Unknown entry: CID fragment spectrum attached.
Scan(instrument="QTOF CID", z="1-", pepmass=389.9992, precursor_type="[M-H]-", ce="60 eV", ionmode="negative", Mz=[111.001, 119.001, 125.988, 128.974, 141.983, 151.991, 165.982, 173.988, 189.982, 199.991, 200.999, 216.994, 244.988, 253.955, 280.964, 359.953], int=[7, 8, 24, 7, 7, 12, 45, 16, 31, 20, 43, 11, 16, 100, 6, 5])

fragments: 359.953 C13H8Cl2NO5S-; 151.991 C7H3ClNO-; 111.001 C6H4Cl-
formula: C15H15Cl2NO5S
smiles: COc1cc(S(=O)(=O)Nc2cc(OC)c(Cl)cc2OC)ccc1Cl
